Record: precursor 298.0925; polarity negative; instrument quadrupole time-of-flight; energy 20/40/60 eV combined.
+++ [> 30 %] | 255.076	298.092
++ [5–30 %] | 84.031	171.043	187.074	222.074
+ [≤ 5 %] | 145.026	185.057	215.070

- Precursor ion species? [M-H]-
- Deduce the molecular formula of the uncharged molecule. C12H12F3N5O
- What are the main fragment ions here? 187.074 C10H10F3-, 185.057 C10H8F3-, 171.043 C9H6F3-, 84.031 CH2N5-
- Suggested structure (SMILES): CCC(C(=O)Nc1nnn[nH]1)c1cccc(C(F)(F)F)c1
